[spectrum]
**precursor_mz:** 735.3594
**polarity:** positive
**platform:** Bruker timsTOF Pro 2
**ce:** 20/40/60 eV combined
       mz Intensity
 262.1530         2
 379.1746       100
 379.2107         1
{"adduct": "[2M+Na]+", "formula": "C19H24N4O3", "smiles": "COC1CC(COc2cccnc2)N(C(=O)c2cc(N(C)C)ccn2)C1"}
